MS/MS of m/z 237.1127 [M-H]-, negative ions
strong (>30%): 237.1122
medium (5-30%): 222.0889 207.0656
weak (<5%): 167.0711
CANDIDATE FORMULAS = C8H19ClN4O2 (+1.4 ppm), C13H18O4 (-2.2 ppm), C14H19FS (+3.5 ppm); 6 CHNOPSFCl formulas within 5 ppm
FORMULA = C13H18O4
FRAGMENTS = 222.0889 C12H14O4-; 207.0656 C11H11O4-
RDBE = 5
CLASS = Organic oxygen compounds > Organooxygen compounds > Carbonyl compounds
GROUPS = ketone, phenol, methoxy, benzene ring
NAME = Deoxyphomalone
SMILES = CCCC(=O)c1c(OC)cc(O)c(CC)c1O
REPORTED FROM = Leptosphaeria etheridgei
INSTRUMENT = Orbitrap ID-X
COLLISION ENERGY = 20% (normalized)
